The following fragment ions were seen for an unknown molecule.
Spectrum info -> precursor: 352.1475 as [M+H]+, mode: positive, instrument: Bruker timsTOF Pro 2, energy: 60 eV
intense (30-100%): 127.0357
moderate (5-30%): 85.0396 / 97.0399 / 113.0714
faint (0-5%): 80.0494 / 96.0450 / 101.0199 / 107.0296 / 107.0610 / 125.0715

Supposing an [M+H]+ ion, M works out to 352.1475 - 1.0073 = 351.1402 Da.
Elemental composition C17H19F2N3O3 (+2.2 ppm, RDBE 9), picked from 64 formulas within 10 ppm.
Fragment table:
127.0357 C7H5F2+, loss of C10H15N3O3
125.0715 C6H9N2O+, loss of C11H11F2NO2
113.0714 C5H9N2O+, loss of C12H11F2NO2
97.0399 C4H5N2O+, loss of C13H15F2NO2
85.0396 C3H5N2O+, loss of C14H15F2NO2
Substructure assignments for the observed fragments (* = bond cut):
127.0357 *Cc1cc(F)ccc1F
125.0715 *C(*)Oc1cnn(CC)c1
113.0714 *Oc1cnn(CC)c1
97.0399 *Cn1cc(O*)cn1
Structure: CCn1cc(OC2COCC2NC(=O)Cc2cc(F)ccc2F)cn1 (C17H19F2N3O3).
